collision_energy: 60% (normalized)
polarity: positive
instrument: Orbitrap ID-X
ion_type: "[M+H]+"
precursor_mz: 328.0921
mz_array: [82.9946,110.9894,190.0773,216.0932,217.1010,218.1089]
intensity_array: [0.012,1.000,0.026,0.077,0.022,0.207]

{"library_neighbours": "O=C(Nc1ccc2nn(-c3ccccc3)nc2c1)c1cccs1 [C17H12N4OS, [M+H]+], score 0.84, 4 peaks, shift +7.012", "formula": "C17H14FN3OS", "rdbe": "12", "name": "2-(2-FLUOROPHENYL)-8-(THIOPHENE-3-CARBONYL)-5H,6H,7H,8H-IMIDAZO[1,2-A]PYRIMIDINE", "smiles": "O=C(c1ccsc1)N1CCCn2cc(-c3ccccc3F)nc21"}
